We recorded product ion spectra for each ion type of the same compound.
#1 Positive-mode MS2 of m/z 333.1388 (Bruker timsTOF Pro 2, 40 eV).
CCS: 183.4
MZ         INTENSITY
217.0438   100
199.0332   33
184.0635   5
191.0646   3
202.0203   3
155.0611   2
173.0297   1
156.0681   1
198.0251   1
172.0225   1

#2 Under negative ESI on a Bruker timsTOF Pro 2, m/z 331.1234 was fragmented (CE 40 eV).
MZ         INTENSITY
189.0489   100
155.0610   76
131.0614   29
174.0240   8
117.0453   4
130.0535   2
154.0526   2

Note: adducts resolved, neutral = 332.1315 from 333.1388 as [M+H]+, 332.1307 from 331.1234 as [M-H]-.
Identify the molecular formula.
C16H20N4O2S
Major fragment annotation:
from the [M+H]+ precursor, 217.0438 C11H9N2OS+; 199.0332 C11H7N2S+
Proposed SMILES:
Cc1ccc(-c2ncccc2NC(=O)NC(C)C(=O)N(C)C)s1
Any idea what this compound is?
(2S)-N,N-dimethyl-2-({[2-(5-methylthiophen-2-yl)pyridin-3-yl]carbamoyl}amino)propanamide
